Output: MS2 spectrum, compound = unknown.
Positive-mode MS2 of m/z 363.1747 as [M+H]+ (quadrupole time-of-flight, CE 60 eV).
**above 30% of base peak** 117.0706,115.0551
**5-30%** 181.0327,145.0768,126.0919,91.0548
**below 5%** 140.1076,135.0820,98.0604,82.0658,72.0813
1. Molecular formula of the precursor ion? C19H27N2O3S+
2. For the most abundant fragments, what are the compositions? 181.0327 C9H9O2S+; 126.0919 C7H12NO+; 117.0706 C9H9+; 115.0551 C9H7+; 91.0548 C7H7+; 82.0658 C5H8N+; 72.0813 C4H10N+
3. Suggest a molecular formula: C19H26N2O3S
4. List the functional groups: amide; sulfonamide; benzene ring; piperidine; pyrrolidine
5. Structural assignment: O=C(C1CCN(S(=O)(=O)c2ccc3c(c2)CCC3)CC1)N1CCCC1
